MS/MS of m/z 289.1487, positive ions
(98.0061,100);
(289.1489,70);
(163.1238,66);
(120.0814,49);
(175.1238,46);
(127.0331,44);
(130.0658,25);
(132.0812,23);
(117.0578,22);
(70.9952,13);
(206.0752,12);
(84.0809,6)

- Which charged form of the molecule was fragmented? [M+H]+
- Candidate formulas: C10H23F2N2O3P (0.0 ppm), C11H23ClF2N2O2 (-0.7 ppm), C15H20N4S (+1.9 ppm), C12H18F2N4O2 (+5.7 ppm); 19 CHNOPSFCl formulas within 10 ppm
- Proposed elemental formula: C15H20N4S
- Annotate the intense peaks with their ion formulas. 163.1238 C10H15N2+, 120.0814 C8H10N+, 98.0061 C4H4NS+
- Which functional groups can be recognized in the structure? secondary amine, tertiary amine, pyridine, pyrrolidine, thiazole
- Tentative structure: s1cnc(CNCC2CCN(C)C2c2cccnc2)c1
- Which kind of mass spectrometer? Bruker timsTOF Pro 2
- Energy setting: 20/40/60 eV combined
- CCS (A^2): 163.3
